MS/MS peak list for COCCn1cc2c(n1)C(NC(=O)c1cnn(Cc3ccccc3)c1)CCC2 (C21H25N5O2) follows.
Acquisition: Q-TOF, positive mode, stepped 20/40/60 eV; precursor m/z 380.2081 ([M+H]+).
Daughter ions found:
121.0765: 88; 147.0920: 113; 179.1185: 999; 380.2085: 34
CCS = 198.7
